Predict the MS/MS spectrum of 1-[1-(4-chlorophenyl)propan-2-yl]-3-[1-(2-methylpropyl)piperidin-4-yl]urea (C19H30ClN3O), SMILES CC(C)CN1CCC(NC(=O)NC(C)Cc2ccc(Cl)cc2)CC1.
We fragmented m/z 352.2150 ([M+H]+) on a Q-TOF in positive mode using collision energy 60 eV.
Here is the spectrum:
82.0653 9 C5H8N+
84.0811 100 C5H10N+
98.0965 28 C6H12N+
110.0969 28 C7H12N+
125.0161 86 C7H6Cl+
125.1205 16 C8H15N+
140.1442 86 C9H18N+
Ion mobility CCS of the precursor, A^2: 180.7
